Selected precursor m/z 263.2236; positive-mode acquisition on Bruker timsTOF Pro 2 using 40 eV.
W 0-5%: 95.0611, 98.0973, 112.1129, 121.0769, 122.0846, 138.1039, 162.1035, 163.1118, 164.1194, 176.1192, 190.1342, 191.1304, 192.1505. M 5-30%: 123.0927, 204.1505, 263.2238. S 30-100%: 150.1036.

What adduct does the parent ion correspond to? [M+H]+. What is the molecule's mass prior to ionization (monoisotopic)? 262.2157. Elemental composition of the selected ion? C15H27N4+. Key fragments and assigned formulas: 204.1505 C12H18N3+, 150.1036 C8H12N3+, 123.0927 C7H11N2+. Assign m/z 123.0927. C7H11N2+. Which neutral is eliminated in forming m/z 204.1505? C3H9N. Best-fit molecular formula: C15H26N4. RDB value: 5. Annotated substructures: secondary amine, aniline nitrogen, piperidine, pyrimidine. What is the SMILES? CCc1nc(C)cc(N2CCC(NC(C)C)CC2)n1.
